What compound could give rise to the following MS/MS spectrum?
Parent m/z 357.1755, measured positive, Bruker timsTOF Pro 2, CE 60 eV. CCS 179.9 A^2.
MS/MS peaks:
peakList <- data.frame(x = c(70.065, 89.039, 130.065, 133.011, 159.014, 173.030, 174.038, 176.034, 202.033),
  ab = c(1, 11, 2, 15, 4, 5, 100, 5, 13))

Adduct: [M+H]+
Formula: C19H24N4OS
Groups: amide, secondary amine, tertiary amine, benzene ring, piperazine, pyrrolidine, thiazole
Smiles: c1(C(=O)N2CCN(C3CCNC3)CC2)cccc(-c2csc(C)n2)c1
